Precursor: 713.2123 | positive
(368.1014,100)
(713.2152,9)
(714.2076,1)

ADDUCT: [2M+Na]+
FORMULA: C20H15N3O3
INSTRUMENT: Bruker timsTOF Pro 2
COLLISION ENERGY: 20 eV
CCS: 241.0
